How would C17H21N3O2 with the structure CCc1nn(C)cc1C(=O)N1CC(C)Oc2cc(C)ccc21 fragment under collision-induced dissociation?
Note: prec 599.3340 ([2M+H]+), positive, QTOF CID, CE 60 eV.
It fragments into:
107.049 5 C7H7O+
137.072 100 C7H9N2O+
138.070 5
162.092 39 C10H12NO+
225.102 5 C14H13N2O+
283.145 13 C17H19N2O2+
300.171 94 C17H22N3O2+
Collision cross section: 247.5
